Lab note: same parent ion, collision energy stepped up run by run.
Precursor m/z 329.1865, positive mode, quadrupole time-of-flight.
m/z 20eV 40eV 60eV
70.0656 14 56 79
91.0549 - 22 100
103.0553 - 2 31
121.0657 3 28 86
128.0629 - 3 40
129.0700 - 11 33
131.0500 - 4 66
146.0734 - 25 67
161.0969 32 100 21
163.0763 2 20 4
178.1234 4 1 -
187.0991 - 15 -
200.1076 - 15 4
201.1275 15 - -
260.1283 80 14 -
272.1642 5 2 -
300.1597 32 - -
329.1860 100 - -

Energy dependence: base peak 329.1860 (C19H25N2O3+) at low CE -> 91.0549 (C7H7+) at high CE.
- Which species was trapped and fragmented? [M+H]+
- Which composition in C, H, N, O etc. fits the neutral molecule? C19H24N2O3
- Any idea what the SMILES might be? COc1cccc(C2CCCN2C(=O)C2CC(=O)N(C3CC3)C2)c1
